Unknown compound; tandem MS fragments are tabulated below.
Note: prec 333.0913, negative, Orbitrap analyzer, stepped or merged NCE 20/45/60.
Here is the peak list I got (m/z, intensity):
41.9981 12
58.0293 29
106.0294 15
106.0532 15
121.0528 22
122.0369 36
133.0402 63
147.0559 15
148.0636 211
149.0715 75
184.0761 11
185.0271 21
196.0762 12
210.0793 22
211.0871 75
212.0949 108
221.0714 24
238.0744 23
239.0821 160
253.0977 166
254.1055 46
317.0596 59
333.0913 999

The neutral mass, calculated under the [M-H]- assumption, is 333.0913 + 1.0073 = 334.0986 Da.
Only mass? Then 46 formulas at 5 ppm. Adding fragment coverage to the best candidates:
C16H18N2O4S -0.5 ppm, 100%
C11H19ClN6O2S +2.1 ppm, 100%
C10H19N6O3PS +2.6 ppm, 98%
C15H16FN4O2P -2.7 ppm, 100%
Coverage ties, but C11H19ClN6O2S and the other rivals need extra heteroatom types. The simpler C16H18N2O4S is right (-0.5 ppm; RDBE 9).
So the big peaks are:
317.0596 C15H13N2O4S-, loss of CH4
149.0715 C8H9N2O-, loss of C8H8O3S
148.0636 C8H8N2O-, loss of C8H9O3S
133.0402 C7H5N2O-, loss of C9H12O3S
Parts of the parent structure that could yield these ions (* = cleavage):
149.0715 *Nc1ccc(NC(C)=O)cc1
148.0636 *Nc1ccc(NC(C)=O)cc1
133.0402 *Nc1ccc(NC(*)=O)cc1
The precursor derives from N-(4-{[(2-methoxy-5-methylphenyl)sulfonyl]amino}phenyl)acetamide (C16H18N2O4S), SMILES COc1ccc(C)cc1S(=O)(=O)Nc1ccc(NC(C)=O)cc1.
